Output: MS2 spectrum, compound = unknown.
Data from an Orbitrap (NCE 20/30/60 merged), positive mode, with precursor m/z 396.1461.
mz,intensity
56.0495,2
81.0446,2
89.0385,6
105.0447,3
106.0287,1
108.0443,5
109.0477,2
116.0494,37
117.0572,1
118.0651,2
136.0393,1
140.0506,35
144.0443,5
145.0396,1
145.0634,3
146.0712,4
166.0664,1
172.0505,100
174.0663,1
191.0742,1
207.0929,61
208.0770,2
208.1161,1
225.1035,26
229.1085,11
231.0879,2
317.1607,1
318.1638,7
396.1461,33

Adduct [M+H]+ -> M = 396.1461 - 1.0073 = 395.1388 Da
My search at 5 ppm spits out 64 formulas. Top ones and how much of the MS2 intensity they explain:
C15H19ClFN9O +0.8 ppm, 96%
C17H23Cl2N7 -1.0 ppm, 85%
C14H19FN9O2P +1.2 ppm, 97%
C20H18FN5O3 -1.4 ppm, 97%
C15H27ClFN5S2 +2.0 ppm, 85%
Rather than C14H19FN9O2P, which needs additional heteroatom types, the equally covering C20H18FN5O3 is selected (-1.4 ppm, RDBE 14).
The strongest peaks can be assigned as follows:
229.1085 C12H13N4O+, loss of C8H6FNO2
225.1035 C11H14FN2O2+, loss of C9H5N3O
207.0929 C11H12FN2O+, loss of C9H7N3O2
172.0505 C9H6N3O+, loss of C11H13FN2O2
146.0712 C8H8N3+, loss of C12H11FN2O3
144.0443 C9H6NO+, loss of C11H13FN4O2
140.0506 C7H7FNO+, loss of C13H12N4O2
116.0494 C8H6N+, loss of C12H13FN4O3
89.0385 C7H5+, loss of C13H14FN5O3
In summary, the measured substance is COc1ccc(C2=NOC(CNC(=O)c3cn[nH]c3-c3ccncc3)C2)cc1F, of composition C20H18FN5O3.
Exact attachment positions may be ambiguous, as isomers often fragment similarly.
